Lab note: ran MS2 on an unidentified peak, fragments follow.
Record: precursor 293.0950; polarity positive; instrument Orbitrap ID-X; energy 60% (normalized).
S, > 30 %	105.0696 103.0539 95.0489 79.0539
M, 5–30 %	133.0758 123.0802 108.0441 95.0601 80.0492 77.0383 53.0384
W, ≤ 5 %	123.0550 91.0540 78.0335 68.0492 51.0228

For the [M+H]+ case the neutral comes to 293.0950 - 1.0073 = 292.0877 Da.
formula_candidates=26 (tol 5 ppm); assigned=C14H16N2O3S; error=-1.5 ppm; rdbe=8
Here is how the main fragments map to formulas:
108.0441 C6H6NO+, loss of C8H11NO2S
105.0696 C8H9+, loss of C6H8N2O3S
103.0539 C8H7+, loss of C6H10N2O3S
95.0601 C5H7N2+, loss of C9H10O3S
77.0383 C6H5+, loss of C8H12N2O3S; phenyl
Substructures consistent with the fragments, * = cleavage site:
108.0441 *c1nocc1C1CC1
105.0696 *c1ccc(C)c(C)c1
103.0539 *c1ccc(C)c(C)c1
Our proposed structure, Cc1ccc(S(=O)(=O)Nc2nocc2C2CC2)cc1C, matches the formula C14H16N2O3S.
